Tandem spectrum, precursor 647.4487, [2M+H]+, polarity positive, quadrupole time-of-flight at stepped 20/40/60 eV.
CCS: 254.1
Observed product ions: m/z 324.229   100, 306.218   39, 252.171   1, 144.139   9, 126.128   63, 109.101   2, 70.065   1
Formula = C17H29N3O3
Smiles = Cc1noc(C)c1CCCNC(=O)N1CC(C)(C)OC(C)(C)C1
